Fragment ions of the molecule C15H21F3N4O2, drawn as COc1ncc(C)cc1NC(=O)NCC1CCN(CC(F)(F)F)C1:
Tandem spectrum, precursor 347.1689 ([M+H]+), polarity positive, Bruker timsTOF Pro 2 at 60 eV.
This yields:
95.0614 : 17; 96.0692 : 21 <C5H8N2+>; 110.0220 : 33 <C3H3F3N+>
124.0639 : 100; 138.0534 : 23 <C5H7F3N+>; 150.0434 : 88
164.0692 : 39 <C7H9F3N+>; 166.0847 : 34 <C7H11F3N+>
